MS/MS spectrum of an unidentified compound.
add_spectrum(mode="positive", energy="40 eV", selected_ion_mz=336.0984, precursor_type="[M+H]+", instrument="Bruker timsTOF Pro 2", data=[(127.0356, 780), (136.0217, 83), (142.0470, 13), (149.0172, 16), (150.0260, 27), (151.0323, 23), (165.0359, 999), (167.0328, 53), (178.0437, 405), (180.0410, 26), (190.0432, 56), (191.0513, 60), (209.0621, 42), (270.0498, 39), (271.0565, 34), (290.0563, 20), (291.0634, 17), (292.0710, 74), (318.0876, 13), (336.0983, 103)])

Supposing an [M+H]+ ion, M works out to 336.0984 - 1.0073 = 335.0911 Da.
How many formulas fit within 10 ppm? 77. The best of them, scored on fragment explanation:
C9H15FN7O4P +1.2 ppm, 100%
C13H16F3N3O2S -1.2 ppm, 100%
C16H15F2N3OS +2.2 ppm, 100%
C14H17F3NO3P +3.9 ppm, 100%
C13H13F4N3O3 +5.4 ppm, 100%
Both C16H15F2N3OS and C13H13F4N3O3 annotate the same product ions, yet the formula is C16H15F2N3OS (+2.2 ppm, RDBE 10).
Fragment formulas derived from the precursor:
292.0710 C14H12F2N3S+, loss of C2H4O
209.0621 C9H11N3OS+, loss of C7H5F2
190.0432 C9H8N3S+, loss of C7H8F2O
178.0437 C8H8N3S+, loss of C8H8F2O
127.0356 C7H5F2+, loss of C9H11N3OS
Fragments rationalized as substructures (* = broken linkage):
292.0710 *n1nc(-c2cccs2)cc1NCc1cc(F)ccc1F
209.0621 *Nc1cc(-c2cccs2)nn1CCO
127.0356 *Cc1cc(F)ccc1F
Final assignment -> 2-(5-{[(2,5-difluorophenyl)methyl]amino}-3-(thiophen-2-yl)-1H-pyrazol-1-yl)ethan-1-ol, C16H15F2N3OS, OCCn1nc(-c2cccs2)cc1NCc1cc(F)ccc1F
